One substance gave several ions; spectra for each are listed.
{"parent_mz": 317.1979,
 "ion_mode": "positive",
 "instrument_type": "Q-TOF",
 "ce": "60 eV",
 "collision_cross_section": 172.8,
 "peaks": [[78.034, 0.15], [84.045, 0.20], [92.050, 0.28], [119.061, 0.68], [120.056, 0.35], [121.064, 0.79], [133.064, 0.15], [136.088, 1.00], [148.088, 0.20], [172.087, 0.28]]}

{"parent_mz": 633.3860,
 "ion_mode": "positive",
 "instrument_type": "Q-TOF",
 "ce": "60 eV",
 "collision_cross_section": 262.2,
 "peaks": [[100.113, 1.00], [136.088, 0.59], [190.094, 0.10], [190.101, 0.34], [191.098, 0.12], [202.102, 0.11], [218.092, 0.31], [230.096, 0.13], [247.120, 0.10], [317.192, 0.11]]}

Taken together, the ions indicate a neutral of 316.1906 from 317.1979 as [M+H]+; 316.1894 from 633.3860 as [2M+H]+.
Based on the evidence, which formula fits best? C17H24N4O2
Which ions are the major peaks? from the [M+H]+ precursor, 136.088 C7H10N3+, 121.064 C8H9O+, 120.056 C6H6N3+, 119.061 C7H7N2+, 92.050 C6H6N+
Translate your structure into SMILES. CCC(CC)N1CC(C(=O)Nc2nccnc2C2CC2)CC1=O
What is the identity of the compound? N-(3-cyclopropylpyrazin-2-yl)-5-oxo-1-(pentan-3-yl)pyrrolidine-3-carboxamide
